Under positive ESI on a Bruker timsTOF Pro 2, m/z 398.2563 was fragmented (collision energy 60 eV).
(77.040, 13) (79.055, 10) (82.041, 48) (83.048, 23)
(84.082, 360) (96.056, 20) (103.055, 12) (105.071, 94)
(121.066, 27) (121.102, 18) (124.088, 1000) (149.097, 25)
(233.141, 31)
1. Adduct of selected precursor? [M+H]+
2. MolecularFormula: C22H31N5O2
3. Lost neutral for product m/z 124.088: C16H22N2O2
4. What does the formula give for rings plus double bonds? 10
5. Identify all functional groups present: urea; benzene ring; piperidine
6. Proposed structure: C1CCn2c(nnc2C2CCCCN2C(=O)NCc2ccc(C)cc2OCC)C1
7. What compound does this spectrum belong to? N-[(2-ethoxy-4-methylphenyl)methyl]-2-{5H,6H,7H,8H-[1,2,4]triazolo[4,3-a]pyridin-3-yl}piperidine-1-carboxamide
